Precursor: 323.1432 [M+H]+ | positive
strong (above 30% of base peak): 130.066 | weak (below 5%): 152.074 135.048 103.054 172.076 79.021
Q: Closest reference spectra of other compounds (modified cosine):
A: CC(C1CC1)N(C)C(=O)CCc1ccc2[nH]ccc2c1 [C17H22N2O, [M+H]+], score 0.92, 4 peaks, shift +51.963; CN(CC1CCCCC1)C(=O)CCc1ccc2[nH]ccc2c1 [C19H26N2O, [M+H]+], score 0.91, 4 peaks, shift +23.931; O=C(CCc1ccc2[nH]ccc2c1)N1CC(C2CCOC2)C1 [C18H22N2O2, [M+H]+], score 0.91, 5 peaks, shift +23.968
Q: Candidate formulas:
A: C11H17F3N6O2 (-1.8 ppm), C16H22N2O3S (+2.5 ppm), C13H20F2N2O5 (+5.9 ppm), C16H19FN2O4 (+9.4 ppm), C13H23F5OS (-9.5 ppm); 45 CHNOPSFCl formulas within 10 ppm
Q: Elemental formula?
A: C16H22N2O3S
Q: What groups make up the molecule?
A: amide; sulfone; benzene ring; indole
Q: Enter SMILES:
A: CCS(=O)(=O)CC(C)NC(=O)CCn1ccc2ccccc21
Q: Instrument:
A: Bruker timsTOF Pro 2
Q: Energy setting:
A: 40 eV
Q: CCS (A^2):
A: 167.7
